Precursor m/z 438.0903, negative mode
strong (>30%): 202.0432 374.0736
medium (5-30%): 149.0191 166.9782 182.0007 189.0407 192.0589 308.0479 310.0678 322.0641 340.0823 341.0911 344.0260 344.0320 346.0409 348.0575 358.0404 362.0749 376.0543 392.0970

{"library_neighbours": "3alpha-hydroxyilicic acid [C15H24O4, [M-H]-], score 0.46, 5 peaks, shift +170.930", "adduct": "[M+HCOO]-", "candidate_formulas": "C10H22Cl2FN7O2S (+1.1 ppm), C18H20ClN3O3S (+1.8 ppm), C19H10F3N7 (-7.3 ppm), C11H25FN3O5PS2 (-9.2 ppm); 168 CHNOPSFCl formulas within 10 ppm", "formula": "C18H20ClN3O3S", "fragments": "374.0736 C18H17ClN3O2S-, 358.0404 C17H13ClN3O2S-, 344.0260 C16H11ClN3O2S-", "smiles": "COc1cc(CNc2cc(-c3cccs3)nn2CCO)cc(Cl)c1OC", "name": "2-(5-{[(3-chloro-4,5-dimethoxyphenyl)methyl]amino}-3-(thiophen-2-yl)-1H-pyrazol-1-yl)ethan-1-ol", "instrument": "Bruker timsTOF Pro 2", "collision_energy": "40 eV", "ccs": "202.2"}
